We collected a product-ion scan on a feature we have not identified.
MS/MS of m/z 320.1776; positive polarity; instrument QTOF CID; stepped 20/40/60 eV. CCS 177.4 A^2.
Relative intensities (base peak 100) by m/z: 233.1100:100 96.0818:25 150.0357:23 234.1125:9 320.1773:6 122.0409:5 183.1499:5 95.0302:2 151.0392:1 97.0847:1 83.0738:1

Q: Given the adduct [M+H]+, what is the neutral mass? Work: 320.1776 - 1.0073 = 319.1703 Da.
Filtering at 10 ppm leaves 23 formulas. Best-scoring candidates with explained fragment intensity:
C10H22FN9S +0.1 ppm, 80%
C17H22FN3O2 +2.3 ppm, 94%
C20H21N3O +5.8 ppm, 89%
C10H19F2N9O +7.1 ppm, 80%
C12H25N5O3S +7.9 ppm, 79%
C17H22FN3O2 accounts for m/z 122.0409 as C7H5FN+, something the runner-up C20H21N3O cannot do.
Highest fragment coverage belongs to C17H22FN3O2, which deviates by +2.3 ppm and has RDBE 8.
With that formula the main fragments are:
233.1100 C13H14FN2O+, loss of C4H9NO
183.1499 C10H19N2O+, loss of C7H4FNO
150.0357 C8H5FNO+, loss of C9H18N2O
122.0409 C7H5FN+, loss of C10H18N2O2
96.0818 C6H10N+, loss of C11H13FN2O2
Formula C17H22FN3O2 - structure CCNC(=O)CC1CCCCN1Cc1nc2cc(F)ccc2o1.
